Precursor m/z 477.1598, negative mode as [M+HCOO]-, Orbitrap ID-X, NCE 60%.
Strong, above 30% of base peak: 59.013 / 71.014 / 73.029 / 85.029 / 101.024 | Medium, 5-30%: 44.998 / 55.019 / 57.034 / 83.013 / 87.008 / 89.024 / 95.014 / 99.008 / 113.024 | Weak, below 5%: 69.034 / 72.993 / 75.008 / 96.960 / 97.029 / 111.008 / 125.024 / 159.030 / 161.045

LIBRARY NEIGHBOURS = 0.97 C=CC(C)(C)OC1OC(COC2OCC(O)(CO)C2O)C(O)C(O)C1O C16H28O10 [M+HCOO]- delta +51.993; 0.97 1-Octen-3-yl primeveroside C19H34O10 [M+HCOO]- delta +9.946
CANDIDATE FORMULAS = C23H26ClFN2O3 (0.0 ppm), C16H34ClN2O5PS (+0.3 ppm), C22H18F2N8 (-1.5 ppm), C17H26F5N2O3P (+3.4 ppm), C19H28O11 (-3.6 ppm); 98 CHNOPSFCl formulas within 5 ppm
FORMULA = C19H28O11
GROUPS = alcohol; glycoside; benzene ring
SMILES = OCC1OC(OCC2OC(OCc3ccccc3)C(O)C(O)C2O)C(O)C(O)C1O
NAME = Benzyl gentiobioside
MAIN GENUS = Prunus
